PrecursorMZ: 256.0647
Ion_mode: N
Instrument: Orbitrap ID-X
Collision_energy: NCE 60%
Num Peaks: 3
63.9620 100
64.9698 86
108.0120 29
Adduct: [M-H]-
Candidate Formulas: C9H17F2NOS2 (+0.1 ppm), C11H15NO4S (-0.8 ppm), C6H16ClN5O2S (+2.5 ppm), C12H8FN5O (+2.7 ppm), C8H13F2NO6 (+3.4 ppm); 10 CHNOPSFCl formulas within 5 ppm
Formula: C11H15NO4S
Fragments: 108.0120 C2H6NO2S-, 64.9698 HO2S-, 63.9620 O2S-
Name: 3-(dimethylsulfamoyl)-4,5-dimethylbenzoic acid
Smiles: c1(S(=O)(=O)N(C)C)cc(C(=O)O)cc(C)c1C
